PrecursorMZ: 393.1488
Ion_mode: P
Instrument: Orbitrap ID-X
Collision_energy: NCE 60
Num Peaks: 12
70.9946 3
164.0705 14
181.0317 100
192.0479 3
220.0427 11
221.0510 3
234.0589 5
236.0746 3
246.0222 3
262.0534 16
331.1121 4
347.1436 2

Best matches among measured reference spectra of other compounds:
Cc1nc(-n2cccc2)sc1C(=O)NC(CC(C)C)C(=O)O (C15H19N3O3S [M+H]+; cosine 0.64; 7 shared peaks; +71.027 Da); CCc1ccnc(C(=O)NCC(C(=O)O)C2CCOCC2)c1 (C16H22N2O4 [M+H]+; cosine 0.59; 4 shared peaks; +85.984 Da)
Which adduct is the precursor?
[M+H]+
Formula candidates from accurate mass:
C14H27F3N2O3S2 (0.0 ppm), C16H22F6O4 (-1.8 ppm), C17H29O6PS (-1.8 ppm), C19H24N2O5S (+2.4 ppm), C14H22ClF5N4O (+3.3 ppm); 71 CHNOPSFCl formulas within 5 ppm
Elemental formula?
C19H24N2O5S
Can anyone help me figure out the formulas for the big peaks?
331.1121 C17H19N2O3S+; 262.0534 C13H12NO3S+; 234.0589 C12H12NO2S+; 220.0427 C11H10NO2S+; 192.0479 C10H10NOS+
Classification:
Amino acids, peptides, and analogues
Enter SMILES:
COc1ccc(-c2nc(C)c(C(=O)NC(CC(C)C)C(=O)O)s2)cc1OC
Record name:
EiM08-12818
